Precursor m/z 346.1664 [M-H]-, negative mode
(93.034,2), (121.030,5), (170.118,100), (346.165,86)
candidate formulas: C15H21F4N5 (+1.1 ppm), C19H25NO5 (+1.2 ppm), C17H22FN5O2 (-6.0 ppm), C12H25F4N5S (-8.7 ppm), C11H26FN3O8 (+9.5 ppm); 41 CHNOPSFCl formulas within 10 ppm
formula: C19H25NO5
precursor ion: C19H24NO5-
smiles: CC(C)(C(=O)O)C1CCCN(C(=O)Cc2ccc3c(c2)OCCO3)C1
instrument: Bruker timsTOF Pro 2
collision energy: stepped 20/40/60 eV
ccs: 193.0
